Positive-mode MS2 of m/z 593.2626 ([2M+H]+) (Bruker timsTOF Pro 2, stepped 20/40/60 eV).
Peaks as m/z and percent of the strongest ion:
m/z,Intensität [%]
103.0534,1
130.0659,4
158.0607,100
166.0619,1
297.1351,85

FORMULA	C16H16N4O2
SMILES	Cc1ccc2cc(C(=O)NCc3nnc(C4CC4)o3)[nH]c2c1
